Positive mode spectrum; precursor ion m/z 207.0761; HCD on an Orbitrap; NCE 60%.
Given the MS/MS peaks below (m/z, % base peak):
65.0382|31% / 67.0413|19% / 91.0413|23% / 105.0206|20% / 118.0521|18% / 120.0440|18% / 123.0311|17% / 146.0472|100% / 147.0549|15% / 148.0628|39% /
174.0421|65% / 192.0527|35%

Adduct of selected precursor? [M+H]+. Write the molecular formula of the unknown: C10H10N2O3. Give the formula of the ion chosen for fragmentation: C10H11N2O3+. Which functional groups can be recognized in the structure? carboxylic acid; benzene ring. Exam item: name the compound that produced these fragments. 2-(Dimethylamino)-1,3-benzoxazole-7-carboxylic acid. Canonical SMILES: c12cccc(C(=O)O)c1oc(N(C)C)n2.
